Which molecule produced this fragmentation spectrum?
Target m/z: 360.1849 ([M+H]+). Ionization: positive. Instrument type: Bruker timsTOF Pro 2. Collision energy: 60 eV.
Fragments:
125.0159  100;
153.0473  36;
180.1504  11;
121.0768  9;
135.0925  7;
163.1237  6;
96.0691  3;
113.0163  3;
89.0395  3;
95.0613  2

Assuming [M+H]+, what neutral mass results? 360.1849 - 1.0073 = 359.1776 Da.
51 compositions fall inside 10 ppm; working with C20H26ClN3O (+3.3 ppm; RDBE 9).
Going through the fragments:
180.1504 C10H18N3+, loss of C10H9ClO
153.0473 C9H10Cl+, loss of C11H17N3O
135.0925 C8H11N2+, loss of C12H16ClNO
125.0159 C7H6Cl+, loss of C13H21N3O; chlorobenzyl
121.0768 C7H9N2+, loss of C13H18ClNO
Give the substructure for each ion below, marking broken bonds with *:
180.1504 *N1CCCC(Cc2nccn2C)C1
153.0473 *C(C)(C)c1ccc(Cl)cc1
Matched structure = 2-(4-chlorophenyl)-2-methyl-1-{3-[(1-methyl-1H-imidazol-2-yl)methyl]piperidin-1-yl}propan-1-one, C20H26ClN3O, Cn1ccnc1CC1CCCN(C(=O)C(C)(C)c2ccc(Cl)cc2)C1
